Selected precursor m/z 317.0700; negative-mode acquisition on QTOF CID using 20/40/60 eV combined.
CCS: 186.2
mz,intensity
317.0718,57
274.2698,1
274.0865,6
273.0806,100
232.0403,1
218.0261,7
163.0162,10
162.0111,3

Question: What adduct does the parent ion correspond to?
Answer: [M-H]-
Question: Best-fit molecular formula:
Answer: C16H15ClN2O3
Question: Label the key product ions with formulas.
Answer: 273.0806 C15H14ClN2O-; 162.0111 C9H5ClN-
Question: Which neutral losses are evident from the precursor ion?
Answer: CO2 (carbon dioxide) to 273.0806
Question: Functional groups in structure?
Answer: carboxylic acid; amide; benzene ring; pyridine; piperidine; aryl chloride
Question: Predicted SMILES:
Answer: O=C(O)C1CCCN(C(=O)c2ccc3ccc(Cl)cc3n2)C1
Question: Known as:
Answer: 1-(7-chloroquinoline-2-carbonyl)piperidine-3-carboxylic acid
